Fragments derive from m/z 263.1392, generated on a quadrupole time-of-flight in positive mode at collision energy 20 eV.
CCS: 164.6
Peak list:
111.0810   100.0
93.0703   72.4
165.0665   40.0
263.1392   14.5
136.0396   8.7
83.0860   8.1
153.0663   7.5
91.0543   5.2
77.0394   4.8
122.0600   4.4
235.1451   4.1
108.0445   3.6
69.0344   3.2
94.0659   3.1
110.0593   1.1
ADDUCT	[M+H-CH3OH]+
FORMULA	C15H22N2O4
GROUPS	ester; amide; methoxy
SMILES	COC(=O)C(CNC(=O)c1cc(C2CC2)on1)CC(C)C
